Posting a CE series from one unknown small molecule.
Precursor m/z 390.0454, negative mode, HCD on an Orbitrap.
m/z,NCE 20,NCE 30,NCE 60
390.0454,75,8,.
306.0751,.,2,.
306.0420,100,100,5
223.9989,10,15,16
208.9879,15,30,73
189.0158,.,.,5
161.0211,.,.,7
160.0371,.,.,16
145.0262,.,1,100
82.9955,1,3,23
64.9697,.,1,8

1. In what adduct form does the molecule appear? [M-H]-
2. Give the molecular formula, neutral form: C16H16F3NO3S2
3. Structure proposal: O=S(=O)(NCC(O)(c1cccs1)C1CC1)c1cccc(C(F)(F)F)c1
